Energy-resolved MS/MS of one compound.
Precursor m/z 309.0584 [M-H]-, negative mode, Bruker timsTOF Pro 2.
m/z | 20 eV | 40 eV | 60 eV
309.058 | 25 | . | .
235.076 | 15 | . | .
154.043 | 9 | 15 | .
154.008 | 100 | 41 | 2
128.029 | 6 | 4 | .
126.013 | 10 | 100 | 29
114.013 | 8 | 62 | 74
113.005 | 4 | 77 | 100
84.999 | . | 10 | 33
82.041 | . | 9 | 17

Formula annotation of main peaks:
154.043 C8H9ClN-; 154.008 C5H4N3OS-; 126.013 C4H4N3S-; 114.013 C3H4N3S-; 82.041 C3H4N3-
Composition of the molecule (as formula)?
C13H15ClN4OS
Tentative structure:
N(C(=O)CSc1nnc(C)[nH]1)c1c(C)cc(C)cc1Cl
